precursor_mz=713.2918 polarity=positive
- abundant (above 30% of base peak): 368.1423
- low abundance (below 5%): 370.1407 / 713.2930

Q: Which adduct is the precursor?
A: [2M+Na]+
Q: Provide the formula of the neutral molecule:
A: C18H23N3O2S
Q: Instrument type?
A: Bruker timsTOF Pro 2
Q: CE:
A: 20/40/60 eV combined
Q: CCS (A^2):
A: 261.6
